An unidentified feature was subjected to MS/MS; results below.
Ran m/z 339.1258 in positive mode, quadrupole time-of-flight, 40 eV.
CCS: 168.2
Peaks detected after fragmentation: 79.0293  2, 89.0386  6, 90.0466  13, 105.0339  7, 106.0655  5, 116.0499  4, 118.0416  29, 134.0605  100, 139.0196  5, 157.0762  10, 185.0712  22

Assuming [M+H]+, what neutral mass results? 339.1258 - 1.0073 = 338.1185 Da.
Elemental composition C18H15FN4O2 (+1.8 ppm, RDBE 13), picked from 75 formulas within 10 ppm.
Formulas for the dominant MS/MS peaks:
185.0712 C11H9N2O+, loss of C7H7FN2O
157.0762 C10H9N2+, loss of C8H7FN2O2
134.0605 C8H8NO+, loss of C10H8FN3O
105.0339 C7H5O+, loss of C11H11FN4O; benzoyl
89.0386 C7H5+, loss of C11H11FN4O2
These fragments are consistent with 2-fluoro-4-{4-[(1H-pyrazol-1-yl)methyl]benzamido}benzamide, C18H15FN4O2 (NC(=O)c1ccc(NC(=O)c2ccc(Cn3cccn3)cc2)cc1F).
